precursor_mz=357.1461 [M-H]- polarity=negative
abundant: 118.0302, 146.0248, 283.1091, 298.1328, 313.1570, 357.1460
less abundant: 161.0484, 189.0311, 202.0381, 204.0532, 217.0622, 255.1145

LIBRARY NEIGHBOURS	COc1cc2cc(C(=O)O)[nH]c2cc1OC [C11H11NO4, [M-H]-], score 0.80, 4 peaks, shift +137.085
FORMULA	C19H22N2O5
FRAGMENTS	313.1570 C18H21N2O3-; 298.1328 C17H18N2O3-; 283.1091 C16H15N2O3-; 255.1145 C15H15N2O2-; 217.0622 C11H9N2O3-; 204.0532 C10H8N2O3-; 202.0381 C10H6N2O3-; 161.0484 C9H7NO2-
NEUTRAL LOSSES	CO2 (carbon dioxide) to 313.1570
GROUPS	carboxylic acid, amide, methoxy, benzene ring, indole, pyrrolidine
SMILES	COc1cc2cc(C(=O)N3CCC4(C(=O)O)CCCC34)[nH]c2cc1OC
NAME	rac-(3aR,6aS)-1-(5,6-dimethoxy-1H-indole-2-carbonyl)-octahydrocyclopenta[b]pyrrole-3a-carboxylic acid
INSTRUMENT	Bruker timsTOF Pro 2
COLLISION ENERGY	20/40/60 eV combined
CCS	191.1
